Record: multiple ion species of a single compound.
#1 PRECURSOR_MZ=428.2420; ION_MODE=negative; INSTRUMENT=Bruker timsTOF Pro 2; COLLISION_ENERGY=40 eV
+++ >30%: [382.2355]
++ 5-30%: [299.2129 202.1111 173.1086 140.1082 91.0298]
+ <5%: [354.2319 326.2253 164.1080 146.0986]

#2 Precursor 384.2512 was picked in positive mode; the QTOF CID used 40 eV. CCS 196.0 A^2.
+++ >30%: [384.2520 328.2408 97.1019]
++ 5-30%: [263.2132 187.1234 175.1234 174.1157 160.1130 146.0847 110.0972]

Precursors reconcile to 383.2438 from 428.2420 as [M+HCOO]-, 383.2439 from 384.2512 as [M+H]+.
Elemental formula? C20H29N7O. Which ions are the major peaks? from the [M+HCOO]- precursor, 382.2355 C20H28N7O-, 173.1086 C11H13N2-, 140.1082 C8H14NO-. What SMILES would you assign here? CC1(C(=O)NCC23CCCC2CN(c2ccc4nnnn4n2)C3)CCCCC1.
